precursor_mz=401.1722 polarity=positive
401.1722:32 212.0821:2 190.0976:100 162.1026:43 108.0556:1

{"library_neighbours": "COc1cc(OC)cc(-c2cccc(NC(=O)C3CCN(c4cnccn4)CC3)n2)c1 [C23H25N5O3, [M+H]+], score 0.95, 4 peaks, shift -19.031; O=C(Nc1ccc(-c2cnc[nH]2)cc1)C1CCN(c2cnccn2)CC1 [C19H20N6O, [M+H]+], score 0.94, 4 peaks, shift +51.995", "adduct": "[M+H]+", "neutral_mass": "400.1648", "formula": "C22H20N6O2", "precursor_ion": "C22H21N6O2+", "fragments": "162.1026 C9H12N3+", "smiles": "c1cncc(Oc2ccc(-c3noc(C4CCCN(c5cnccn5)C4)n3)cc2)c1", "instrument": "Orbitrap ID-X", "collision_energy": "NCE 20%"}
